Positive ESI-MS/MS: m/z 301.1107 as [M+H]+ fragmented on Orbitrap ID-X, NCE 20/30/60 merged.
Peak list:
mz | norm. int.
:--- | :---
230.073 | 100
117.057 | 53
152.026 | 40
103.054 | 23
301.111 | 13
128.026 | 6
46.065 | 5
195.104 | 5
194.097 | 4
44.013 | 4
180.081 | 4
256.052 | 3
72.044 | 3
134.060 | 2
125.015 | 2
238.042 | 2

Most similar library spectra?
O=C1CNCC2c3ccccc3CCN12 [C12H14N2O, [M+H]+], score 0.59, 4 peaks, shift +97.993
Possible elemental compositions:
C17H17ClN2O (+1.6 ppm), C15H16N4OS (-3.5 ppm), C9H21ClN4O3S (+3.8 ppm); 21 CHNOPSFCl formulas within 5 ppm
State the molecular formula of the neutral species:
C17H17ClN2O
Which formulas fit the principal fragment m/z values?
230.073 C14H13ClN+, 152.026 C8H7ClN+, 117.057 C8H7N+
Give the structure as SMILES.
CCN=C1Nc2ccc(Cl)cc2C(C)(c2ccccc2)O1
Name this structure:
6-chloro-N-ethyl-4-methyl-4-phenyl-3,1-benzoxazin-2-amine
